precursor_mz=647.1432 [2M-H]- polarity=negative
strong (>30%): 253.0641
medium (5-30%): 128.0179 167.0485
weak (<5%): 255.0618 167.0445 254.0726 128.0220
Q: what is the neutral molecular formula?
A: C12H15F3N2O3S
Q: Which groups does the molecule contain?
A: amide; alcohol; pyrrolidine; thiazole; trifluoromethyl
Q: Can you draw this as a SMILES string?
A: Cc1sc(=O)n(CC(=O)N2CCC(O)(C(F)(F)F)C2)c1C
Q: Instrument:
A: Bruker timsTOF Pro 2
Q: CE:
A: 40 eV
Q: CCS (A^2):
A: 233.2
